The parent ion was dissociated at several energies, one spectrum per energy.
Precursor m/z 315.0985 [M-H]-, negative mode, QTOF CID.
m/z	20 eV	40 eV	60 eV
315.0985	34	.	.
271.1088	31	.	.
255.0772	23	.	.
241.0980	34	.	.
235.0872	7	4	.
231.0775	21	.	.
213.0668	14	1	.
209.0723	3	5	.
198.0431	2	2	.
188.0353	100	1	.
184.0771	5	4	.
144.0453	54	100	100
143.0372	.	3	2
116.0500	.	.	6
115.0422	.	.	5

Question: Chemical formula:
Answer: C16H16N2O5
Question: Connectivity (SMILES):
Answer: O=C(O)CC1CN(C(=O)c2cc3ccccc3c(=O)[nH]2)CCO1
